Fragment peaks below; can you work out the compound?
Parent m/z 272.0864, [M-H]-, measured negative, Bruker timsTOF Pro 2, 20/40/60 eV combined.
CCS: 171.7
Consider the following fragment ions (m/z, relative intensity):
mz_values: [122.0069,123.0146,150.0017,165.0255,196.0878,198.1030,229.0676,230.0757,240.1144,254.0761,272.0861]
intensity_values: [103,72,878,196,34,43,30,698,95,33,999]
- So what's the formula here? C14H15N3OS
- SMILES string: c1(C)cc(C)nc(Sc2ccc(NC(C)=O)cc2)n1
